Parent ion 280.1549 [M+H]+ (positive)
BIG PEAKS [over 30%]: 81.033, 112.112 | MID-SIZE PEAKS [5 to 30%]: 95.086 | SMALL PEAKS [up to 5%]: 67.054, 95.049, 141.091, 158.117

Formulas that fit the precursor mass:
C15H21NO4 (+2.0 ppm), C8H18F5N5 (-2.2 ppm), C13H26FNS2 (-5.2 ppm), C13H18FN5O (-6.9 ppm), C16H22FNS (+6.9 ppm); 13 CHNOPSFCl formulas within 10 ppm
Molecular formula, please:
C15H21NO4
Deduce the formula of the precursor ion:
C15H22NO4+
Note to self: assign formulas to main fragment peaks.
112.112 C7H14N+; 95.086 C7H11+; 81.033 C5H5O+
Single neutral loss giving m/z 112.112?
C8H8O4
Which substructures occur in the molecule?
carboxylic acid; amide; furan
Any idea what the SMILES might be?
C1CCCC(NC(=O)CCc2ccco2)(C(=O)O)CC1
Instrument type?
Bruker timsTOF Pro 2
Which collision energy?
40 eV
Collision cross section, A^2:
159.9
